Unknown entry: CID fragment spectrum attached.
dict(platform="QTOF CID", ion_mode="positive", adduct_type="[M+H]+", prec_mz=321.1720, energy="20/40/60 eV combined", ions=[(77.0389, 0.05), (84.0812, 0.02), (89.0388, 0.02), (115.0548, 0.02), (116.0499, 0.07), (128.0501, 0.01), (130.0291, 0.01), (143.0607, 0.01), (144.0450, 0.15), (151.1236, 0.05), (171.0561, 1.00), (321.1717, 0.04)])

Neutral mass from [M+H]+: 321.1720 - 1.0073 = 320.1647 Da.
Exam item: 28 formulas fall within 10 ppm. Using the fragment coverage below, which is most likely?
C16H21FN4O2 -0.4 ppm, 100%
C17H25N2O2P -2.0 ppm, 100%
C19H20N4O +3.2 ppm, 100%
C16H24N4OS -7.4 ppm, 100%
Tie-break: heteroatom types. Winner C19H20N4O (+3.2 ppm, RDBE 12); runner-up C16H21FN4O2 needs more element kinds.
Proposed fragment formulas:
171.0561 C10H7N2O+, loss of C9H14N2
151.1236 C9H15N2+, loss of C10H6N2O
144.0450 C9H6NO+, loss of C10H15N3
116.0499 C8H6N+, loss of C11H15N3O
77.0389 C6H5+, loss of C13H16N4O; phenyl
For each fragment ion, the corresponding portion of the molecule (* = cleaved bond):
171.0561 *C(=O)c1c[nH]nc1-c1ccccc1
151.1236 *N1CCC(n2cccc2)CC1
77.0389 *c1ccccc1
The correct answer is 1-(3-phenyl-1H-pyrazole-4-carbonyl)-4-(1H-pyrrol-1-yl)piperidine, C19H20N4O, SMILES C(=O)(c1c[nH]nc1-c1ccccc1)N1CCC(n2cccc2)CC1.
